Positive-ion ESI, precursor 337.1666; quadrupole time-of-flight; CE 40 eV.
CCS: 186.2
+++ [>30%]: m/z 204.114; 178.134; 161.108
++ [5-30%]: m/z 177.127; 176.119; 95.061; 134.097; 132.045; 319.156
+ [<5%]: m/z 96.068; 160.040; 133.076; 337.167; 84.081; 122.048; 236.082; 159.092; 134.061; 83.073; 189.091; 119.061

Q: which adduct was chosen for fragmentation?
[M+H]+
Best-fit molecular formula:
C19H20N4O2
Propose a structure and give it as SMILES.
O=C(Cc1noc2ccccc12)Nc1ccc(N2CCCCC2)cn1
